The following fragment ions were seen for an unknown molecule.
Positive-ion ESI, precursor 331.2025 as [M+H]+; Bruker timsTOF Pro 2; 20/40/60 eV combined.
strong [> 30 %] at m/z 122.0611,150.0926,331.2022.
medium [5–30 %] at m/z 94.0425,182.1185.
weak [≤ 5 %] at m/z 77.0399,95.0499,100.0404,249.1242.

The [M+H]+ assignment implies a neutral mass of 331.2025 - 1.0073 = 330.1952 Da.
My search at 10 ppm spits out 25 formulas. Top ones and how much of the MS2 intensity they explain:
C19H26N2O3 +2.7 ppm, 100%
C14H27ClN6O +5.3 ppm, 99%
C13H27N6O2P +5.8 ppm, 100%
C12H23FN8O2 +7.3 ppm, 100%
Tied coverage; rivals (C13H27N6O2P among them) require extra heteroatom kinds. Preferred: C19H26N2O3, +2.7 ppm, RDBE 8.
Breaking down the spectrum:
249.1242 C13H17N2O3+, loss of C6H10
182.1185 C10H16NO2+, loss of C9H11NO
150.0926 C9H12NO+, loss of C10H15NO2
122.0611 C7H8NO+, loss of C12H19NO2
94.0425 C6H6O+, loss of C13H21N2O2
Substructures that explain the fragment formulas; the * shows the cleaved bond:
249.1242 *NC(=O)C1CC(=O)N(c2ccc(OCC)cc2)C1
182.1185 *C(=O)CC(*)C(=O)NC1CCCCC1
150.0926 *CN(*)c1ccc(OCC)cc1
94.0425 *Oc1ccc(*)cc1
Our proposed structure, CCOc1ccc(N2CC(C(=O)NC3CCCCC3)CC2=O)cc1, matches the formula C19H26N2O3.
